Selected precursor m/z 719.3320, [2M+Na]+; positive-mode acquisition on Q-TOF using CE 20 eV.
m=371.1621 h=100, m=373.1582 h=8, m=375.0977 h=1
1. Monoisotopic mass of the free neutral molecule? 348.1719
2. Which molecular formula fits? C15H28N2O5S
